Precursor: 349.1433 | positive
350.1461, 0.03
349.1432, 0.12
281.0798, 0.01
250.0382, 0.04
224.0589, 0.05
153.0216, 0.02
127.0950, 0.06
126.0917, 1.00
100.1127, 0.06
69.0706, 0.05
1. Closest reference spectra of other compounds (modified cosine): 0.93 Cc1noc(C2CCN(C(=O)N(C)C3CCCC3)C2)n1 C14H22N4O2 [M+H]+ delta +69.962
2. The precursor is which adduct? [M+H]+
3. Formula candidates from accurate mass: C17H21ClN4O2 (+2.1 ppm), C13H26ClFO7 (+2.6 ppm), C19H21FO5 (-3.7 ppm); 83 CHNOPSFCl formulas within 10 ppm
4. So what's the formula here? C17H21ClN4O2
5. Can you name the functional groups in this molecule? urea, benzene ring, aryl chloride
6. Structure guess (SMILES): CN(C(=O)NCCc1nc(-c2cccc(Cl)c2)no1)C1CCCC1
7. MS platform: Bruker timsTOF Pro 2
8. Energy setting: 20 eV
9. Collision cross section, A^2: 184.3
